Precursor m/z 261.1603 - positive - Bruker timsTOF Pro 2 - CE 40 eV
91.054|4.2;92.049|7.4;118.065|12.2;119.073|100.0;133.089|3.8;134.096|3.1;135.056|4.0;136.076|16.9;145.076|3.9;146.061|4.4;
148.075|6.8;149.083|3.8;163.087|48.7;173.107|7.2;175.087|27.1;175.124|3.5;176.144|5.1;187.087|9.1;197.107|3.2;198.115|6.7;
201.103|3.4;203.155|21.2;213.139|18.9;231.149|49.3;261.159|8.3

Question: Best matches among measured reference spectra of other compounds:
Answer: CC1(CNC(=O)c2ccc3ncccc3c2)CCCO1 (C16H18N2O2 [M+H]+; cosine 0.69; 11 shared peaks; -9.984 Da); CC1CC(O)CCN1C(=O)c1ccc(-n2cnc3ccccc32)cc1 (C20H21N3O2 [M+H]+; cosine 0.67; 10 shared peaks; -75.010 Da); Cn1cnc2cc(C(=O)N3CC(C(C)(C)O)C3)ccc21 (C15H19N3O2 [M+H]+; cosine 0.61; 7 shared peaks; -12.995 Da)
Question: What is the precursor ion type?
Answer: [M+H]+
Question: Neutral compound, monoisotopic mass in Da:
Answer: 260.1525
Question: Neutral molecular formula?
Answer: C15H20N2O2
Question: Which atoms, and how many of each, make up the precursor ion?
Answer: C15H21N2O2+
Question: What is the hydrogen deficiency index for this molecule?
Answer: 7
Question: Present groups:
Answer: amide, pyridine
Question: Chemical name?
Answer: 2-cyclopropyl-N-[(3-ethyloxetan-3-yl)methyl]pyridine-4-carboxamide
Question: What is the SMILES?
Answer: CCC1(CNC(=O)c2ccnc(C3CC3)c2)COC1
